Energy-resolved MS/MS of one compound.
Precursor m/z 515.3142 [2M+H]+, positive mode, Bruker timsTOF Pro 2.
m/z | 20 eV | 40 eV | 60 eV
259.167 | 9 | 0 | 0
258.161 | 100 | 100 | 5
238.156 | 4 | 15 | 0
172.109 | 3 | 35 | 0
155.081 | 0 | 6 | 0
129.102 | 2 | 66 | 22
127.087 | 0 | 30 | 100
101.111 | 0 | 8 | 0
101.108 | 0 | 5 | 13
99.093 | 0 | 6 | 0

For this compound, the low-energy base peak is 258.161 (C12H21FN3O2+) and the high-energy base peak is 127.087 (C6H11N2O+).
- Peak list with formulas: 258.161 C12H21FN3O2+, 172.109 C7H14N3O2+, 129.102 C6H13N2O+, 127.087 C6H11N2O+, 101.108 C5H13N2+
- Which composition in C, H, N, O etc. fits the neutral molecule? C12H20FN3O2
- Structural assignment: CCN1CCN(C(=O)NC2CC(C)(F)C2)CC1=O
